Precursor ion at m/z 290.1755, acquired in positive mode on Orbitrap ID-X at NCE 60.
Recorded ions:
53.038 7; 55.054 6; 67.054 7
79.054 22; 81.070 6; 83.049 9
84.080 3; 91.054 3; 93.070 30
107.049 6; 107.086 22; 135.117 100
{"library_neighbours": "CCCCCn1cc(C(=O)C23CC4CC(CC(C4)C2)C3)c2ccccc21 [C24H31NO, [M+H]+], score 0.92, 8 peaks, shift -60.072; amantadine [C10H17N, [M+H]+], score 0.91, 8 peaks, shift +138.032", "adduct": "[M+H]+", "formula": "C17H23NO3", "fragments": "135.117 C10H15+; 107.086 C8H11+; 93.070 C7H9+; 83.049 C5H7O+; 79.054 C6H7+", "smiles": "COCc1ccc(C(=O)NC23CC4CC(CC(C4)C2)C3)o1"}
